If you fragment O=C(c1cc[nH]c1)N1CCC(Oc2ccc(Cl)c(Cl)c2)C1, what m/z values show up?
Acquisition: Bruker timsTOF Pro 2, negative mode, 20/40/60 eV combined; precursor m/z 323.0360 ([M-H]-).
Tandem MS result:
**strong [above 30% of base peak]** 160.957	323.037
**medium [5-30%]** 124.980	161.072
